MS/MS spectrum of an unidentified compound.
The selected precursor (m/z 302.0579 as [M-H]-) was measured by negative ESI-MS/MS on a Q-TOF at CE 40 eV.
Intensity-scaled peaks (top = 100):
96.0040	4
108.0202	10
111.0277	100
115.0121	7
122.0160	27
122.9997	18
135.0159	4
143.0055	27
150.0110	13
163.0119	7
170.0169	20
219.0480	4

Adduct [M-H]- -> M = 302.0579 + 1.0073 = 303.0652 Da
formula_candidates=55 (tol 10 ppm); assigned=C12H12F3N3OS; error=-0.5 ppm; rdbe=7
Observed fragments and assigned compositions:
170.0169 C6H2F2N3O-, loss of C6H9FS
150.0110 C6HFN3O-, loss of C6H10F2S
122.0160 C5HFN3-, loss of C7H10F2OS
111.0277 C6H7S-, loss of C6H4F3N3O
108.0202 C4H2N3O-, loss of C8H9F3S
Product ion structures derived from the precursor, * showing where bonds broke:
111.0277 *c1ccc(CC)s1
108.0202 *C(=O)Nc1cnn(*)c1
It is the C12H12F3N3OS compound drawn as CCc1ccc(C(=O)Nc2cnn(CC(F)(F)F)c2)s1.
